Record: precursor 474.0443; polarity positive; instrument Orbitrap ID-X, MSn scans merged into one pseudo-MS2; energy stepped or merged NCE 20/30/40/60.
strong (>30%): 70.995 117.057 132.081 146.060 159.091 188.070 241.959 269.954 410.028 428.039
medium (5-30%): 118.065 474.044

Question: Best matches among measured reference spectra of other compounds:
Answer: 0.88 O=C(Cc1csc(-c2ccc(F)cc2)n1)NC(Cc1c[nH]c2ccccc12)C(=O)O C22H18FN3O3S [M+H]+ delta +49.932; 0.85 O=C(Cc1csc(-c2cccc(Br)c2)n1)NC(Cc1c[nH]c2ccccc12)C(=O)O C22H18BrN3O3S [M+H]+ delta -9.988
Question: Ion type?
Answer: [M+H]+
Question: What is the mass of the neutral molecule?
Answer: 473.0368
Question: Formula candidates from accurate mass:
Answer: C22H17Cl2N3O3S (+0.5 ppm), C13H13F2N3O14 (+1.0 ppm), C20H19Cl2F2N3S2 (+1.0 ppm), C18H7ClF3N9O2 (+1.5 ppm); 213 CHNOPSFCl formulas within 5 ppm
Question: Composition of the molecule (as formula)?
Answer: C22H17Cl2N3O3S
Question: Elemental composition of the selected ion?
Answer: C22H18Cl2N3O3S+
Question: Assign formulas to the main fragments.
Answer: 410.028 C21H14Cl2N3S+, 269.954 C11H6Cl2NOS+, 241.959 C10H6Cl2NS+, 188.070 C11H10NO2+, 159.091 C10H11N2+
Question: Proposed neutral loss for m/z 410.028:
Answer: CH4O3
Question: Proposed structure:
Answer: O=C(Cc1csc(-c2c(Cl)cccc2Cl)n1)NC(Cc1c[nH]c2ccccc12)C(=O)O
